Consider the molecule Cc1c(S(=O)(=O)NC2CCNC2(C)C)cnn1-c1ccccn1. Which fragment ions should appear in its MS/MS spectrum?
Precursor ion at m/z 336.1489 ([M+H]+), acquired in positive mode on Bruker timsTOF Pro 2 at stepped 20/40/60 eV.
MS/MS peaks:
intermediate, 5-30%:
78.0342 [C5H4N+]	98.0970 [C6H12N+]	105.0450	160.0872 [C9H10N3+]	307.1229 [C14H19N4O2S+]
dominant, 30-100%:
222.0336 [C9H8N3O2S+]	239.0602 [C9H11N4O2S+]	336.1495 [C15H22N5O2S+]
